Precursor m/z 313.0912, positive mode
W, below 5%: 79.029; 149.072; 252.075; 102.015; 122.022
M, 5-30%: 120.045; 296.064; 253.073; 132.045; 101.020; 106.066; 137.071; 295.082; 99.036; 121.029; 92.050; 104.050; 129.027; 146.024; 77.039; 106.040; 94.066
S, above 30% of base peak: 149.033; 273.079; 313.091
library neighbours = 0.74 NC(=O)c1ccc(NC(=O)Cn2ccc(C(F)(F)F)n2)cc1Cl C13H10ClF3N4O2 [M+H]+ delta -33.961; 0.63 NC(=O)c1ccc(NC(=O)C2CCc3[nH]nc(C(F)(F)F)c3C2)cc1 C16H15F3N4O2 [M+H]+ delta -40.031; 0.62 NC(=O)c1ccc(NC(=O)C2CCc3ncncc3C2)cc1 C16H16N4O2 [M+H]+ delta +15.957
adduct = [M+H]+
neutral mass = 312.0834
formula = C13H11F3N4O2
fragments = 273.079 C13H10FN4O2+; 149.033 C5H4F3N2+; 120.045 C7H6NO+
smiles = NC(=O)c1ccc(NC(=O)Cn2ccc(C(F)(F)F)n2)cc1
instrument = Bruker timsTOF Pro 2
collision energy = 20/40/60 eV combined
ccs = 174.1
